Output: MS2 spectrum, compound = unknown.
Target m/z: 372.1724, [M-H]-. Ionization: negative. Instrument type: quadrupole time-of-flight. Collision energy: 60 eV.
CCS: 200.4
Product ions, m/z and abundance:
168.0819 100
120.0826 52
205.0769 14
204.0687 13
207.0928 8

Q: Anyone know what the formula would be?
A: C23H23N3O2
Q: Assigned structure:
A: CCc1ccccc1NC(=O)CNC(=O)c1ccc(-c2ccccc2)nc1C
Q: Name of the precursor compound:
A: N-(2-ethylphenyl)-2-[(2-methyl-6-phenylpyridin-3-yl)formamido]acetamide
